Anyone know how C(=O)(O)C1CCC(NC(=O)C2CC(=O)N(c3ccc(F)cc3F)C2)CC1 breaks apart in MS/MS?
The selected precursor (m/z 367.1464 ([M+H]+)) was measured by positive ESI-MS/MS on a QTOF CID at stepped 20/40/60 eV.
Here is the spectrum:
81.0711 10
95.0302 7
100.0401 4
114.0284 2
142.0472 100
180.1028 7
196.0575 5
226.1081 6
241.0791 15
321.1412 45
349.1367 13
367.1474 22
